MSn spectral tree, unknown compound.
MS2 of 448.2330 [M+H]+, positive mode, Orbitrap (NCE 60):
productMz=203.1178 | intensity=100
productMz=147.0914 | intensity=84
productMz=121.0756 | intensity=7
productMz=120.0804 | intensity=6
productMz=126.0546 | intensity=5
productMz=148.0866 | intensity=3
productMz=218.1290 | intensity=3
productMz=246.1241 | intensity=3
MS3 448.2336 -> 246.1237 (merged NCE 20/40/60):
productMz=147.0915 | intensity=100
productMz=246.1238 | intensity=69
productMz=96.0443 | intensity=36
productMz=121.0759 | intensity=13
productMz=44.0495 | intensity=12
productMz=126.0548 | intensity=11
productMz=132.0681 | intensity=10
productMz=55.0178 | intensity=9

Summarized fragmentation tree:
C25H30N5O3+ -(C12H14N2O)-> C13H16N3O2+
formula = C25H29N5O3
smiles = CCC(=O)N1CCc2cc(N3CC(C(=O)N4CCN(c5ccccn5)CC4)CC3=O)ccc21
name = 1-(1-PROPANOYL-2,3-DIHYDRO-1H-INDOL-5-YL)-4-[4-(PYRIDIN-2-YL)PIPERAZINE-1-CARBONYL]PYRROLIDIN-2-ONE
